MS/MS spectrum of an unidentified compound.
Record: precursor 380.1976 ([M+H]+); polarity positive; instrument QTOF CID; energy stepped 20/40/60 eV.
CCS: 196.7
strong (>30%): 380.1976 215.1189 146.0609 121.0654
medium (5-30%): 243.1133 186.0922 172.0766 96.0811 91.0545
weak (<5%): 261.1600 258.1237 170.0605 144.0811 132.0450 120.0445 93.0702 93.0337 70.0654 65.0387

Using [M+H]+, the arithmetic 380.1976 - 1.0073 gives 379.1903 Da for M.
Tolerance 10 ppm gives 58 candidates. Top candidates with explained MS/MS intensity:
C15H25N9OS +0.1 ppm, 100%
C19H26FN3O4 -1.1 ppm, 100%
C22H25N3O3 +1.9 ppm, 100%
C17H26ClN7O +4.2 ppm, 100%
Tied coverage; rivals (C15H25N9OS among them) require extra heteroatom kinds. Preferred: C22H25N3O3, +1.9 ppm, RDBE 12.
Interpreting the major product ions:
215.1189 C13H15N2O+, loss of C9H11NO2
186.0922 C12H12NO+, loss of C10H14N2O2
172.0766 C11H10NO+, loss of C11H16N2O2
146.0609 C9H8NO+, loss of C13H18N2O2
121.0654 C8H9O+, loss of C14H17N3O2
96.0811 C6H10N+, loss of C16H16N2O3
91.0545 C7H7+, loss of C15H19N3O3; benzyl/tropylium
Fragment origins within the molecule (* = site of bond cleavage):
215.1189 *CN1CCCC(c2nc3ccccc3o2)C1
186.0922 *CCCC(C*)c1nc2ccccc2o1
121.0654 *Cc1ccccc1OC
96.0811 *CN1CCCC(*)C1
Annotation: COc1ccccc1CNC(=O)CN1CCCC(c2nc3ccccc3o2)C1, C22H25N3O3
